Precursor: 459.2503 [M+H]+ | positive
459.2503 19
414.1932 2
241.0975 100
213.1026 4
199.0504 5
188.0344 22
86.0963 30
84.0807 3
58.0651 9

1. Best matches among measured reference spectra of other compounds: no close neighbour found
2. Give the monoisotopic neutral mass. 458.2430
3. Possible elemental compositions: C26H30N6O2 (0.0 ppm), C22H35FN2O7 (+0.4 ppm), C26H38N2OS2 (+1.0 ppm), C15H32F2N8O6 (+3.8 ppm), C17H37Cl2FN8O (-4.6 ppm); 70 CHNOPSFCl formulas within 5 ppm
4. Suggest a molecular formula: C26H30N6O2
5. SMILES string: c1c(C(=O)Nc2nc3ccccc3n2CCCN(C)C)ccc2cc3n(c12)C(C)CCNC3=O
6. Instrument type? Orbitrap ID-X
7. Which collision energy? merged NCE 20/45/60
